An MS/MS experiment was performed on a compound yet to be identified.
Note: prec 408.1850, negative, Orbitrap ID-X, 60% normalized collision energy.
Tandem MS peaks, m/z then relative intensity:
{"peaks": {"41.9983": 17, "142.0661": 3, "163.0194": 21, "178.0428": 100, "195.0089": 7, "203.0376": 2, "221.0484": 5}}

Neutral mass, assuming [M-H]-: 408.1850 + 1.0073 = 409.1923 Da.
44 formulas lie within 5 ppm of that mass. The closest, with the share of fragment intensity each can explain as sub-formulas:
C24H28ClN3O +0.5 ppm, 95%
C23H28N3O2P +0.9 ppm, 95%
C13H26F2N9O2P +1.9 ppm, 95%
C22H24FN5O2 +2.1 ppm, 95%
C22H27N5OS -3.3 ppm, 92%
Both C24H28ClN3O and C23H28N3O2P annotate the same product ions, yet the formula is C24H28ClN3O (+0.5 ppm, RDBE 12).
Given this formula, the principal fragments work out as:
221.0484 C11H10ClN2O-, loss of C13H17N
178.0428 C10H9ClN-, loss of C14H18N2O
41.9983 CNO-, loss of C23H27ClN2; cyanate
Correct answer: CCc1c(C(=O)NCCc2ccc(N3CCCCC3)cc2)[nH]c2ccc(Cl)cc12 with formula C24H28ClN3O
